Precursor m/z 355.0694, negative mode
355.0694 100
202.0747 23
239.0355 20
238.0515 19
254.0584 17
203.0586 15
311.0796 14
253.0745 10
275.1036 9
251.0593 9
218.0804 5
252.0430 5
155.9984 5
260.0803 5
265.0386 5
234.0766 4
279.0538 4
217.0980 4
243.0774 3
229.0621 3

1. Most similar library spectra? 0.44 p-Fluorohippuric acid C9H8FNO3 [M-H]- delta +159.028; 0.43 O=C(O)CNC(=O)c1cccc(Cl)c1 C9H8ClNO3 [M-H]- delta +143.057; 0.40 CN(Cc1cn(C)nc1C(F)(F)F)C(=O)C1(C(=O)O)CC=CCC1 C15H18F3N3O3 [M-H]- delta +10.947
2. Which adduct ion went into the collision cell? [M-H]-
3. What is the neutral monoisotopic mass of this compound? 356.0775
4. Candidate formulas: C15H17ClN2O6 (-2.4 ppm), C12H16F4N4S2 (+4.0 ppm), C15H26Cl2OS2 (-9.9 ppm); 136 CHNOPSFCl formulas within 10 ppm
5. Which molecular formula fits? C15H17ClN2O6
6. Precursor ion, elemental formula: C15H16ClN2O6-
7. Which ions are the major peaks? 311.0796 C14H16ClN2O4-, 254.0584 C12H13ClNO3-, 202.0747 C11H10N2O2-
8. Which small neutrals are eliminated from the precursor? CO2 (carbon dioxide) to 311.0796
9. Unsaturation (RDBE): 8
10. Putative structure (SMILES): COc1cc(C(=O)N2CCCC2C(=O)O)cc(Cl)c1OCC(N)=O
11. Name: (2R)-1-[4-(carbamoylmethoxy)-3-chloro-5-methoxybenzoyl]pyrrolidine-2-carboxylic acid
12. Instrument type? Bruker timsTOF Pro 2
13. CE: 20/40/60 eV combined
14. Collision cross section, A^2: 178.6
